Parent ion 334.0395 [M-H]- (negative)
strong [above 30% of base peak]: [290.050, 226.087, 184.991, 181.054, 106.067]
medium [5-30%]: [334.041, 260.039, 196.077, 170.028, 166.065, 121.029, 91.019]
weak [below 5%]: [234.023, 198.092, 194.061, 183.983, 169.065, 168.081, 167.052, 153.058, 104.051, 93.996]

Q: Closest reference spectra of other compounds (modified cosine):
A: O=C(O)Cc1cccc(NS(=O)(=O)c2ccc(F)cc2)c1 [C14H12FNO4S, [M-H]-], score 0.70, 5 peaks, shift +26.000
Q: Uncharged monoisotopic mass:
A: 335.0464
Q: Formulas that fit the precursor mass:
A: C11H9F4N5OS (+1.1 ppm), C15H13NO6S (+1.2 ppm), C14H16Cl2FNO3 (-7.0 ppm); 92 CHNOPSFCl formulas within 10 ppm
Q: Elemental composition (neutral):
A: C15H13NO6S
Q: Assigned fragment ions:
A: 290.050 C14H12NO4S-, 184.991 C7H5O4S-, 121.029 C7H5O2-, 106.067 C7H8N-, 91.019 C6H3O-
Q: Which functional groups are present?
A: carboxylic acid, aniline nitrogen, sulfonamide, benzene ring
Q: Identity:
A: 2-(N-methyl-1,3-dioxaindane-5-sulfonamido)benzoic acid
Q: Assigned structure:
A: O=C(O)c1ccccc1N(C)S(=O)(=O)c1ccc2c(c1)OCO2
Q: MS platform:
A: Bruker timsTOF Pro 2
Q: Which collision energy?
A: 20/40/60 eV combined
Q: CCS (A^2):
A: 166.5
